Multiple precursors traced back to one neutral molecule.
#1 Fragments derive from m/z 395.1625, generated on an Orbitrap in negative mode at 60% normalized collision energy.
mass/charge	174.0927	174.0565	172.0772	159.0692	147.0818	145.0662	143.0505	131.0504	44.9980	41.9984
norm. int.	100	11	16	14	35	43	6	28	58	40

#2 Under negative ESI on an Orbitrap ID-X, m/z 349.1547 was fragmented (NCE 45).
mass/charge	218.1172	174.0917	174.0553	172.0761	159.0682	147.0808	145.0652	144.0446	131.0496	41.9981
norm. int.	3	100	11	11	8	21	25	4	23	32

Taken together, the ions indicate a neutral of 350.1643 from 395.1625 as [M+HCOO]-; 350.1620 from 349.1547 as [M-H]-.
formula	C21H22N2O3
fragments	from the [M+HCOO]- precursor, 174.0927 C11H12NO-; 147.0818 C10H11O-; 145.0662 C10H9O-; 131.0504 C9H7O-; 41.9984 CNO-
smiles	NC(=O)c1ccccc1CCC(=O)N1Cc2ccc(O)cc2C2(CC2)C1
